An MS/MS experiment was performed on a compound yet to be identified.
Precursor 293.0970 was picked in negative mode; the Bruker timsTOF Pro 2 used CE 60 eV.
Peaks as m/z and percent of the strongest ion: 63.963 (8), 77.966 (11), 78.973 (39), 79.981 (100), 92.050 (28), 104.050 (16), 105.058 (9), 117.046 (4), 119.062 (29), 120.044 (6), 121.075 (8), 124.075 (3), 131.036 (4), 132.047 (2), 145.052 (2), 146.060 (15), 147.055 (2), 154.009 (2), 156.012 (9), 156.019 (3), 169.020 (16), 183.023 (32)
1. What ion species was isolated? [M-H]-
2. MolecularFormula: C14H18N2O3S
3. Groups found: amide; sulfonamide; benzene ring
4. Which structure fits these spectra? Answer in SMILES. NS(=O)(=O)c1cccc(CNC(=O)CC2C=CCC2)c1
